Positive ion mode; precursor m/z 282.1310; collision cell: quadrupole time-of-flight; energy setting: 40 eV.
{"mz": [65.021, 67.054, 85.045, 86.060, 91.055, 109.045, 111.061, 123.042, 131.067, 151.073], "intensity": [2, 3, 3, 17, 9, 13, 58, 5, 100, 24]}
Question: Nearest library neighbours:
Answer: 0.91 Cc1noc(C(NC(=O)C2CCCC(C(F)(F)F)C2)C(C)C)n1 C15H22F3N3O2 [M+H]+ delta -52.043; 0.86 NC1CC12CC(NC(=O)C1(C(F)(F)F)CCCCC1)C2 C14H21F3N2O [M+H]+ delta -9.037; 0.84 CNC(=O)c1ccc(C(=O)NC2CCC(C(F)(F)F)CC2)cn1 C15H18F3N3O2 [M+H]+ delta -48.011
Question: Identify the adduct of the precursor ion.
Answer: [M+H]+
Question: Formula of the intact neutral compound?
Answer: C12H18F3NO3
Question: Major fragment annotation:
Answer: 151.073 C7H10F3+, 131.067 C7H9F2+, 111.061 C7H8F+
Question: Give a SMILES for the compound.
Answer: CC(CNC(=O)C1CCCCC1C(F)(F)F)C(=O)O
